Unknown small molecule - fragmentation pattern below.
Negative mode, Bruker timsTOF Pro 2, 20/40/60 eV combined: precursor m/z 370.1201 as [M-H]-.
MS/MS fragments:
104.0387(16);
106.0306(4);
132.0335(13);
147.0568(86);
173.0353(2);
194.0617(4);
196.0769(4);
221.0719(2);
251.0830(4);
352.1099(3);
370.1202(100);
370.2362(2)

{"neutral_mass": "371.1270", "precursor_ion": "C22H16N3O3-", "fragments": "251.0830 C15H11N2O2-; 194.0617 C13H8NO-; 147.0568 C8H7N2O-; 132.0335 C7H4N2O-; 104.0387 C6H4N2-", "formula": "C22H17N3O3", "rdbe": "16", "groups": "amide; benzene ring", "smiles": "c12ccc(NC(=O)c3ccccc3NC(=O)c3ccccc3)cc1nc(C)o2", "name": "2-benzamido-N-(2-methyl-1,3-benzoxazol-5-yl)benzamide"}
